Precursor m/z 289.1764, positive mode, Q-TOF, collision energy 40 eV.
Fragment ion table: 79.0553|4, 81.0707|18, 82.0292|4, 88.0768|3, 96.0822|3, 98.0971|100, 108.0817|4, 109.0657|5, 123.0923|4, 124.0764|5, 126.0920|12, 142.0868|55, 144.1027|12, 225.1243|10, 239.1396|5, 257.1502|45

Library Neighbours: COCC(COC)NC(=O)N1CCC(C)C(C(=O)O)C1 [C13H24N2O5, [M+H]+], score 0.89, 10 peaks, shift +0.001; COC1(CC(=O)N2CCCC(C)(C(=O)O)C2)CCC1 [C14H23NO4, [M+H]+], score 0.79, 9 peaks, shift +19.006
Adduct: [M+H]+
Neutral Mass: 288.1685
Formula: C13H24N2O5
Neutral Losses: CH4O (methanol) to 257.1502
Rdbe: 3
Smiles: COCC(COC)NC(=O)N1CC(C)CC(C(=O)O)C1
